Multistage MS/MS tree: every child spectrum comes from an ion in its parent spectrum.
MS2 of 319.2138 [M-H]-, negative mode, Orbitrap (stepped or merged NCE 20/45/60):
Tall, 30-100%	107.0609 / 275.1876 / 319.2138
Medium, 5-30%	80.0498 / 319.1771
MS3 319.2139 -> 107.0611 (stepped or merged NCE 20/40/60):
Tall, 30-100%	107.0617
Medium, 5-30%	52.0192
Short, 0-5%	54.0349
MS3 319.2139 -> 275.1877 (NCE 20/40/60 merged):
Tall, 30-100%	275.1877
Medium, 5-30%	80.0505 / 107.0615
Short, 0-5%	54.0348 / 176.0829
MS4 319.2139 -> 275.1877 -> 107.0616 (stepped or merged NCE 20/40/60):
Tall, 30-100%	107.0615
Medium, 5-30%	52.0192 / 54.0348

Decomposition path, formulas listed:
C17H27N4O2- -(C11H20N2O2)-> C6H7N2-
C17H27N4O2- -(C2H4O)-> C15H23N4O- -(C9H16N2O)-> C6H7N2-
Top-ranked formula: C17H28N4O2
Which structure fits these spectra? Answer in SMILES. CC(C)CN1CCN(C(=O)c2n[nH]c3c2CC(C)OC3C)CC1
